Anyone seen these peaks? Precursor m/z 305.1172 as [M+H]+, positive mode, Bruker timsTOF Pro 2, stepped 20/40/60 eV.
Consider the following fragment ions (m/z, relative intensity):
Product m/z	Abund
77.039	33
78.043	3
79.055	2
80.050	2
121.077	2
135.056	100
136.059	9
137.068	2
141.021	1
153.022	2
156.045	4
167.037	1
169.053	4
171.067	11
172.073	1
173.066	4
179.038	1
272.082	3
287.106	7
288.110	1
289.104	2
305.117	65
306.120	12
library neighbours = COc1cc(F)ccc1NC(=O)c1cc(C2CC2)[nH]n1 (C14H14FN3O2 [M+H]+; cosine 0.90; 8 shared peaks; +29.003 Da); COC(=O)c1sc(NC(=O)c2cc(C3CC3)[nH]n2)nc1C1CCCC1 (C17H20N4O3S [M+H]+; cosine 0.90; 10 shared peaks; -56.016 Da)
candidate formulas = C15H17ClN4O (+2.7 ppm), C10H22FO7P (+4.0 ppm), C14H21ClO5 (+7.1 ppm), C18H15F3O (+8.0 ppm), C18H13FN4 (-8.2 ppm); 51 CHNOPSFCl formulas within 10 ppm
formula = C15H17ClN4O
diagnostic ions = 77.039 = phenyl
groups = amide, aniline nitrogen, benzene ring, pyrazole, aryl chloride
smiles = CN(C)c1c(Cl)cccc1NC(=O)c1cc(C2CC2)[nH]n1
